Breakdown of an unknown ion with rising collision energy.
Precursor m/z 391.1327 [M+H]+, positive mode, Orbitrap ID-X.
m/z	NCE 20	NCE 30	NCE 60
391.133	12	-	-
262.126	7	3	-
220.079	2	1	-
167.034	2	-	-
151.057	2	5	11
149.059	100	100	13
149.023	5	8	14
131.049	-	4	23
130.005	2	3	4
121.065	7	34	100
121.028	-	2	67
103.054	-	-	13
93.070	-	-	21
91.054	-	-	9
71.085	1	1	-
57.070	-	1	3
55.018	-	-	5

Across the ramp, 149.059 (C9H9O2+) is the base peak at the low end and 121.065 (C8H9O+) at the high end.
{"fragments": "149.059 C9H9O2+; 131.049 C9H7O+; 121.065 C8H9O+; 121.028 C7H5O2+; 103.054 C8H7+; 93.070 C7H9+", "formula": "C19H22N2O5S", "smiles": "CCOc1ccccc1C(=O)Nc1cc(N2CCCS2(=O)=O)ccc1OC"}
